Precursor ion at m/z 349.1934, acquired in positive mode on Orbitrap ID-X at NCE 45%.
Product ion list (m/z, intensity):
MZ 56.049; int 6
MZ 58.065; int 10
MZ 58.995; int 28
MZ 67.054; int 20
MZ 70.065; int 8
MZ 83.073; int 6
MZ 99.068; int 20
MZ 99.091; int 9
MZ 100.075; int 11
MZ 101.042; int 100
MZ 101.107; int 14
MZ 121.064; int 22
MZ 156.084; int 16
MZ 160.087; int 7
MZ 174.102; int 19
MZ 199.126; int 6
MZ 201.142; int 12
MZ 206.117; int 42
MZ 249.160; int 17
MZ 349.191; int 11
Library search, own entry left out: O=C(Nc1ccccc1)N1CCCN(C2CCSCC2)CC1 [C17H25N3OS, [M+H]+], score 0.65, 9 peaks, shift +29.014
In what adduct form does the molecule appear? [M+H]+
Monoisotopic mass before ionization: 348.1871
Which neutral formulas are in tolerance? C19H28N2O2S (-2.9 ppm), C13H27F3N2O5 (-3.1 ppm), C10H27F2N6O3P (+3.1 ppm), C17H27F3N2S (+4.1 ppm), C12H28N8S2 (-4.9 ppm); 23 CHNOPSFCl formulas within 5 ppm
What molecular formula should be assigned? C19H28N2O2S
Molecular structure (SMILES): Cc1ccccc1OCC(=O)N1CCCN(C2CCSCC2)CC1
